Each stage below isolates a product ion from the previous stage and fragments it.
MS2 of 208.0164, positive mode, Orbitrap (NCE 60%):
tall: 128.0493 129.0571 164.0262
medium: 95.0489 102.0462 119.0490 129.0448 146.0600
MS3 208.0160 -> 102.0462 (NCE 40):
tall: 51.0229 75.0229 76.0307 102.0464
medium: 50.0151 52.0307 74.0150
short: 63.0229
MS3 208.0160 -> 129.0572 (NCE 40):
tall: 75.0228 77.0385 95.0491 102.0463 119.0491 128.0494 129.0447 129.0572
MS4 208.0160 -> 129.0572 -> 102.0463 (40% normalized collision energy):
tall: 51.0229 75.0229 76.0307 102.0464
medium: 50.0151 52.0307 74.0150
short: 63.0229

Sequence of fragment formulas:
C10H7ClNO2+ -(CClO2)-> C9H7N+ -(CHN)-> C8H6+
- PRECURSOR_TYPE: [M+H]+
- Give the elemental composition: C10H6ClNO2
- Canonical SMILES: Clc1c(C(=O)O)ccc2ncccc12
